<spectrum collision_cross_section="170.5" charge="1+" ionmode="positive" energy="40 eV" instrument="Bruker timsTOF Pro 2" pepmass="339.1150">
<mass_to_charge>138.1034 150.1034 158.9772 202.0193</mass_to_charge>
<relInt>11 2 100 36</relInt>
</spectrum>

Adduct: [M+H]+
Formula: C16H20Cl2N4
Fragments: 202.0193 C9H10Cl2N+; 158.9772 C7H5Cl2+; 138.1034 C7H12N3+
Groups: tertiary amine, benzene ring, aryl chloride
Smiles: CN(Cc1cc(Cl)cc(Cl)c1)Cc1nnc2n1CCCCC2
